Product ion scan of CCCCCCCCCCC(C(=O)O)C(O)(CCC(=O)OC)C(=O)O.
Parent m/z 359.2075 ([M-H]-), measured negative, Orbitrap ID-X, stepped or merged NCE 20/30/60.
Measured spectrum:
(359.2051 39) (C18H31O7-), (327.1793 59) (C17H27O6-), (283.1900 34) (C16H27O4-), (265.1796 58) (C16H25O3-), (239.2007 67) (C15H27O2-), (159.0297 100) (C6H7O5-), (127.0036 16) (C5H3O4-), (83.0136 66) (C4H3O2-)
